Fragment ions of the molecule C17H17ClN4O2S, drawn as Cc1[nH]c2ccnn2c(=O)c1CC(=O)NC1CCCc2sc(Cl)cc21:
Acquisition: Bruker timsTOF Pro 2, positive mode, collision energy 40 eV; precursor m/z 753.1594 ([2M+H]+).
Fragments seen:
**abundant (above 30% of base peak)** 190.062, 207.089
**less abundant (5-30%)** 162.065, 171.003
Ion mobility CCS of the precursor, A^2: 250.3
